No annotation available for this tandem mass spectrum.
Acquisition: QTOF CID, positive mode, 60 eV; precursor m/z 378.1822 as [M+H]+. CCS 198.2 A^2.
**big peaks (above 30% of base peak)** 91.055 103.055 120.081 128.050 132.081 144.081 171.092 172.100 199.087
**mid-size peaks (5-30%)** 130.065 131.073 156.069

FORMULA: C22H23N3O3
SMILES: COC(=O)C(Cc1ccccc1)NC(=O)c1cnn(-c2ccc(C)cc2)c1C
